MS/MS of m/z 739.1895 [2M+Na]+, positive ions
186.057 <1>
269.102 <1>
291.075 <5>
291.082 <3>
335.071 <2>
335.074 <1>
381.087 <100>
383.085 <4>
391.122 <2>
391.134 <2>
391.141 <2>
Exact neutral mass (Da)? 358.0987
Write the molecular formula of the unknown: C18H18N2O4S
What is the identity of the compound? N-[2-(cyclopropylcarbamoyl)phenyl]-4-methanesulfonylbenzamide
Inferred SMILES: CS(=O)(=O)c1ccc(C(=O)Nc2ccccc2C(=O)NC2CC2)cc1
Which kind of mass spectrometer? Bruker timsTOF Pro 2
Collision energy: 40 eV
